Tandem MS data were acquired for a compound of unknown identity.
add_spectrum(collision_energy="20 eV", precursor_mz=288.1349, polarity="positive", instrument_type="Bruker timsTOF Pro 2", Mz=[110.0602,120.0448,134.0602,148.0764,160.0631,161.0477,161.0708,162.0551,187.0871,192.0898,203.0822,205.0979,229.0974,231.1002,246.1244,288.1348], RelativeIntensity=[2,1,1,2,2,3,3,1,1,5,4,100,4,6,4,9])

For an [M+H]+ ion, the uncharged species has mass 288.1349 - 1.0073 = 287.1276 Da.
Within 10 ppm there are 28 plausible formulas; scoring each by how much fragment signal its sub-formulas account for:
C15H17N3O3 +2.2 ppm, 100%
C10H18ClN7O +5.2 ppm, 98%
C9H18N7O2P +5.8 ppm, 100%
C8H14FN9O2 +7.6 ppm, 100%
Fragment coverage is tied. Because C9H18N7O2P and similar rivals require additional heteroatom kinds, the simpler C15H17N3O3 is chosen (+2.2 ppm; RDBE 9).
Fragment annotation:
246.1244 C13H16N3O2+, loss of C2H2O
229.0974 C13H13N2O2+, loss of C2H5NO
205.0979 C11H13N2O2+, loss of C4H5NO
203.0822 C11H11N2O2+, loss of C4H7NO
192.0898 C10H12N2O2+, loss of C5H6NO
161.0708 C9H9N2O+, loss of C6H9NO2
Putative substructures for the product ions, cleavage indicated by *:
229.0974 *C1CN(Cc2cc(C)on2)c2ccccc2O1
205.0979 *CN1CC(C(=O)NC)Oc2ccccc21
203.0822 *CN1CC(C(=O)NC)Oc2ccccc21
192.0898 *N1CC(C(=O)NC)Oc2ccccc21
Confirmed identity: N-methyl-4-[(5-methyl-1,2-oxazol-3-yl)methyl]-3,4-dihydro-2H-1,4-benzoxazine-2-carboxamide, C15H17N3O3, CNC(=O)C1CN(Cc2cc(C)on2)c2ccccc2O1
